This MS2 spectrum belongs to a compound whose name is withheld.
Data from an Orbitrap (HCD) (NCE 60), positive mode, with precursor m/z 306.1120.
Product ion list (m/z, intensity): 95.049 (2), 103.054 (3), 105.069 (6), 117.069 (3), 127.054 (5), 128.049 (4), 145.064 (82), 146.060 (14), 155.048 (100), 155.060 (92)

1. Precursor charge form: [M+H]+
2. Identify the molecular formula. C19H15NO3
3. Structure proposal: C(C)(=O)Nc1ccc(OC(=O)c2cccc3ccccc23)cc1
